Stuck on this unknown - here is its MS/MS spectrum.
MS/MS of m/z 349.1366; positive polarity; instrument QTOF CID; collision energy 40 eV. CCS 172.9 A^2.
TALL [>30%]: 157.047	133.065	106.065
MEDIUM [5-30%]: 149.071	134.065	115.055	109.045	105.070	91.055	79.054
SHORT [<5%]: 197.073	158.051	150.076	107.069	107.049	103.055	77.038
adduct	[M+H]+
neutral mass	348.1285
precursor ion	C18H19F2N2O3+
fragments	157.047 C8H7F2O+, 149.071 C8H9N2O+, 133.065 C9H9O+, 115.055 C9H7+, 106.065 C7H8N+, 105.070 C8H9+, 91.055 C7H7+, 79.054 C6H7+
formula	C18H18F2N2O3
rdbe	10
smiles	O=C(NCc1cccc(OC(F)F)c1)NC1c2ccccc2CC1O
